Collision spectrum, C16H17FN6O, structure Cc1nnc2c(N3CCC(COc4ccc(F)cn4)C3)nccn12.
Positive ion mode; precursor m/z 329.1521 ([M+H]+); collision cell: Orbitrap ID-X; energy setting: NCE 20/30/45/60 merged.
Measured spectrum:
67.0539 (int. 3) [C5H7+] 82.0648 (int. 5) [C5H8N+] 94.0396 (int. 9) 121.0505 (int. 28) [C5H5N4+] 134.0583 (int. 3) [C6H6N4+] 135.0662 (int. 27) [C6H7N4+] 147.0662 (int. 7) [C7H7N4+] 150.0771 (int. 2) [C6H8N5+] 158.0709 (int. 3) 160.0740 (int. 2) [C8H8N4+] 162.0771 (int. 46) [C7H8N5+] 175.0977 (int. 9) [C9H11N4+] 188.0928 (int. 12) [C9H10N5+] 214.1089 (int. 2) [C11H12N5+] 216.1244 (int. 39) [C11H14N5+] 329.1519 (int. 100) [C16H18FN6O+]
